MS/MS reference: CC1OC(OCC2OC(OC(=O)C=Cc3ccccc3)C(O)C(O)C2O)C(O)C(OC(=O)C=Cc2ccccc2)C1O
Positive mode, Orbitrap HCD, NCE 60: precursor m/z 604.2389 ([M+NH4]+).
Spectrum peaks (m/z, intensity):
idx,Ion m/z,abundance [%]
1,83.049,2
2,103.054,28
3,131.049,100
